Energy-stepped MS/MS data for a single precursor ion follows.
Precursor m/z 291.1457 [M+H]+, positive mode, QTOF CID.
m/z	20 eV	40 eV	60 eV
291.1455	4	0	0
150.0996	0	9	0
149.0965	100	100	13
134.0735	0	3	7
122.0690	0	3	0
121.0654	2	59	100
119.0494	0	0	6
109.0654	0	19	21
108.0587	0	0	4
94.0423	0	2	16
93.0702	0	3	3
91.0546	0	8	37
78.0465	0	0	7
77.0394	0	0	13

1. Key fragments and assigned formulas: 149.0965 C10H13O+; 109.0654 C7H9O+; 91.0546 C7H7+; 77.0394 C6H5+
2. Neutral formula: C14H18N4O3
3. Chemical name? 2-(4-methoxyphenyl)-2-methyl-N-[(5-oxo-4,5-dihydro-1H-1,2,4-triazol-3-yl)methyl]propanamide
4. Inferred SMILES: C(C)(C)(C(=O)NCc1n[nH]c(=O)[nH]1)c1ccc(OC)cc1
